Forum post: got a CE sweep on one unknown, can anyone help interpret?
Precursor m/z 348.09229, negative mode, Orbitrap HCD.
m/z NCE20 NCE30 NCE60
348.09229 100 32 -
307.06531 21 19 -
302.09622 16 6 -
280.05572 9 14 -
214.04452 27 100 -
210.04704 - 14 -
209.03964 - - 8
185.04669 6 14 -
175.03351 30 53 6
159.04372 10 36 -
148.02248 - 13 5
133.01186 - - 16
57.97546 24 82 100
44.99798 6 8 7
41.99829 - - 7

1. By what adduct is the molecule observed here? [M-H]-
2. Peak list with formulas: 214.04452 C11H8N3S-
3. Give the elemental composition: C18H15N5OS
4. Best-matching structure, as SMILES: Cc1nn2c(CNC(=O)c3cccnc3)c(-c3ccccc3)nc2s1
5. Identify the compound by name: N-({2-METHYL-6-PHENYLIMIDAZO[2,1-B][1,3,4]THIADIAZOL-5-YL}METHYL)PYRIDINE-3-CARBOXAMIDE
